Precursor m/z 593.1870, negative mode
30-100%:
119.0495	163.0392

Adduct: [M-H]-
Neutral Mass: 594.1949
Candidate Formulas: C28H34O14 (-1.0 ppm), C16H38Cl2F2N8O7S (+2.3 ppm), C26H33ClF2N8S2 (+2.8 ppm), C18H34F3N8O7PS (-3.0 ppm), C23H38Cl2F2N2O9 (+3.4 ppm); 395 CHNOPSFCl formulas within 5 ppm
Formula: C28H34O14
Smiles: C1(O)C(CO)OC(Oc2ccc(COC(=O)C=Cc3ccc(OC4OC(CO)C(O)C(O)C4O)cc3)cc2)C(O)C1O
Name: Shancigusin I
Instrument: Orbitrap ID-X
Collision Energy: 60% (normalized)
